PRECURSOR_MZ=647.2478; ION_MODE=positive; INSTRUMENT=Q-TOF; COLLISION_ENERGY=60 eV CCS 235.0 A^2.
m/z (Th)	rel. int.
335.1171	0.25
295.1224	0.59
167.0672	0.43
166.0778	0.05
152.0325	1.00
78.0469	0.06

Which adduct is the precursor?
[2M+Na]+
What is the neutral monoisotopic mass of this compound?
312.1285
Which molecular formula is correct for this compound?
C15H18F2N2O3
What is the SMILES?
CC(CNC(=O)N1CCc2c(F)cc(F)cc2C1C)C(=O)O
